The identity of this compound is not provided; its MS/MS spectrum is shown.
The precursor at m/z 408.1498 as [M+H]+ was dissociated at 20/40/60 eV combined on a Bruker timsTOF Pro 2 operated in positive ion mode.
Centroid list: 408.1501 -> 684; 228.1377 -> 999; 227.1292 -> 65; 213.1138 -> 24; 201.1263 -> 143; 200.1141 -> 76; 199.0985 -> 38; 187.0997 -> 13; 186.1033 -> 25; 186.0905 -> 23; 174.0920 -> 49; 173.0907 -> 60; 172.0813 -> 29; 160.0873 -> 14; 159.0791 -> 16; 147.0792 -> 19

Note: [M+H]+ assumed; M = 408.1498 - 1.0073 = 407.1425 Da.
Tolerance 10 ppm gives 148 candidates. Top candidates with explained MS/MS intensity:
C18H22FN5O3S -0.5 ppm, 100%
C16H16F3N9O -1.1 ppm, 100%
C18H19F6N3O -1.7 ppm, 100%
C21H21N5O2S +2.3 ppm, 100%
Both C21H21N5O2S and C16H16F3N9O annotate the same product ions, yet the formula is C21H21N5O2S (+2.3 ppm, RDBE 14).
Can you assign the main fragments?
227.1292 C13H15N4+, loss of C8H7NO2S
199.0985 C11H11N4+, loss of C10H11NO2S
Annotated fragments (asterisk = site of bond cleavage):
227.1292 *Nc1cccc(-c2nnc3n2CCCCC3)c1
Formula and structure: C21H21N5O2S; N#Cc1ccc(CS(=O)(=O)Nc2cccc(-c3nnc4n3CCCCC4)c2)cc1
